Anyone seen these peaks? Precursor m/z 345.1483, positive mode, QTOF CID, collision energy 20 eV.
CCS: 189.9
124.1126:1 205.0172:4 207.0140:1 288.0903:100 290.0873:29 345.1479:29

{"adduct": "[M+H]+", "neutral_mass": "344.1404", "candidate_formulas": "C11H20F4N6S (+1.1 ppm), C18H21ClN4O (+1.8 ppm), C17H26Cl2N2O (-3.5 ppm); 70 CHNOPSFCl formulas within 10 ppm", "formula": "C18H21ClN4O", "precursor_ion": "C18H22ClN4O+", "smiles": "O=C(c1cnn(-c2ccc(Cl)cc2)c1)N(CC1CCCN1)C1CC1"}
